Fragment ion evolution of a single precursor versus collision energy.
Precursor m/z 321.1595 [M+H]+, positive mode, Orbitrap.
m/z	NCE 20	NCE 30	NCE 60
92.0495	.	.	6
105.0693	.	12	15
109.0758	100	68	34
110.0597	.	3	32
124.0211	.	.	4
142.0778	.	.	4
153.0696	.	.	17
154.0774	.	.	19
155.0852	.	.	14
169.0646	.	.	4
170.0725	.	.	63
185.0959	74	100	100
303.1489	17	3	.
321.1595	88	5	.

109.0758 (C6H9N2+) dominates at low energy and 185.0959 (C13H13O+) at high energy.
{"formula": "C20H20N2O2", "smiles": "COc1ccc2cc(C(C)C(=O)NCc3ccccn3)ccc2c1"}
